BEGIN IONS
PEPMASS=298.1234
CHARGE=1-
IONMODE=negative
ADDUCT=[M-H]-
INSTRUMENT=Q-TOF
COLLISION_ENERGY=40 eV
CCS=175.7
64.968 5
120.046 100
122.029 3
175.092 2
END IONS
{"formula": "C13H21N3O3S", "name": "N-ethyl-4-(3-hydroxyphenyl)-N-methylpiperazine-1-sulfonamide", "smiles": "c1ccc(N2CCN(S(=O)(=O)N(C)CC)CC2)cc1O"}
